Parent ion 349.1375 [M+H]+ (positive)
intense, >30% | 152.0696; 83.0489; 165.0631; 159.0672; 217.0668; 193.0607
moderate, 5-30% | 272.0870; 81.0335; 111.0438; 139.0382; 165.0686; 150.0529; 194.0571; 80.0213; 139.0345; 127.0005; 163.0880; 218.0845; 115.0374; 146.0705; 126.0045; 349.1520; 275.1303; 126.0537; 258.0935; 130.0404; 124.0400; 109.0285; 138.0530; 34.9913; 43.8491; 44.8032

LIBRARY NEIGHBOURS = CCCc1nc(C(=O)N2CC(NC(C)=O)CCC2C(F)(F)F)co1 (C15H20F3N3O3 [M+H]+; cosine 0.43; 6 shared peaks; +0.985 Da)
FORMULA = C15H19F3N2O4
PRECURSOR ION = C15H20F3N2O4+
FRAGMENTS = 165.0631 C6H8F3N2+, 152.0696 C8H10NO2+, 83.0489 C5H7O+
RDBE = 6
SMILES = COCc1ccc(C(=O)NC2CCC(C(F)(F)F)N(C(C)=O)C2)o1
INSTRUMENT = Bruker timsTOF Pro 2
COLLISION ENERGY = 40 eV
CCS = 187.9
